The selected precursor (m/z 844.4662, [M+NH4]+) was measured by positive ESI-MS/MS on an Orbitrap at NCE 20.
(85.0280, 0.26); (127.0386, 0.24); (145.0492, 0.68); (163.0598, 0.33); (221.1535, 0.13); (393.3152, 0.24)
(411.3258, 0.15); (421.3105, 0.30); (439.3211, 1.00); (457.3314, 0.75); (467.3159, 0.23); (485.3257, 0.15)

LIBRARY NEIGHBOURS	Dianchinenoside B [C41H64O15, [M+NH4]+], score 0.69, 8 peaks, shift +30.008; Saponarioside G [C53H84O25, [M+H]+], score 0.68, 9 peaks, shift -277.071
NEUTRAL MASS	826.4351
FORMULA	C42H66O16
PRECURSOR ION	C42H70NO16+
FRAGMENTS	457.3314 C29H45O4+; 439.3211 C29H43O3+; 421.3105 C29H41O2+; 163.0598 C6H11O5+; 145.0492 C6H9O4+
CLASS	Lipids and lipid-like molecules > Prenol lipids > Terpene glycosides
SMILES	CC1CCC2(C(=O)OC3OC(COC4OC(CO)C(O)C(O)C4O)C(O)C(O)C3O)CCC3(C)C(=CCC4C5(C)CCC(O)C(C)(C(=O)O)C5CCC43C)C2C1(C)O
